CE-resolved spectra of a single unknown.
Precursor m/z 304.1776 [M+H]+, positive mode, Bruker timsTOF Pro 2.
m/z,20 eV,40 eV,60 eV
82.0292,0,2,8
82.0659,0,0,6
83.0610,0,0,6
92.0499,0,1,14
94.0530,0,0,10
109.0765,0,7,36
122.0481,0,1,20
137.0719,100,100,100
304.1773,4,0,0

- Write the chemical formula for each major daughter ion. 137.0719 C7H9N2O+; 109.0765 C6H9N2+; 94.0530 C5H6N2+; 92.0499 C6H6N+
- Give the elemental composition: C15H21N5O2
- What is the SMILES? CCc1nn(C)cc1C(=O)NC1CCCC1Oc1cn[nH]c1
